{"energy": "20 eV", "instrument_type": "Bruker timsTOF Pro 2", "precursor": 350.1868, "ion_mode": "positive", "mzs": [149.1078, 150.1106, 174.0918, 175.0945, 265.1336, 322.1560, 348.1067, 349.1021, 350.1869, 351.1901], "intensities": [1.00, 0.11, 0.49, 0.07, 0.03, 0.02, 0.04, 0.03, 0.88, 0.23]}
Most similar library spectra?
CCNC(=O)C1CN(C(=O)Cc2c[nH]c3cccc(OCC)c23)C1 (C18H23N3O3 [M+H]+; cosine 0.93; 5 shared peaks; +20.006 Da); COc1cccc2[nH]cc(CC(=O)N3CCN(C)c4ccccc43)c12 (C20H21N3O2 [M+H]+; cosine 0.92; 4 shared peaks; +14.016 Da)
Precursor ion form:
[M+H]+
Neutral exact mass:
349.1790
Composition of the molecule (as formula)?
C21H23N3O2
Functional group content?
amide; benzene ring; pyridine; indole
Proposed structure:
CCOc1cccc2[nH]cc(CC(=O)N(Cc3cccnc3)C3CC3)c12
